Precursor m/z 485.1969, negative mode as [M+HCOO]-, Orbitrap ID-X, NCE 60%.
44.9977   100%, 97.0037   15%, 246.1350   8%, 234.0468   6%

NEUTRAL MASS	440.1994
CANDIDATE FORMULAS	C22H28N6O2S (-1.7 ppm), C19H29FN6O3S (-4.3 ppm), C14H29FN8O5S (+4.8 ppm); 82 CHNOPSFCl formulas within 5 ppm
FORMULA	C22H28N6O2S
PRECURSOR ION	C23H29N6O4S-
SMILES	CSc1ccc(CNC(=O)Cn2nc3c(N4CC(C)CC(C)C4)nccn3c2=O)cc1
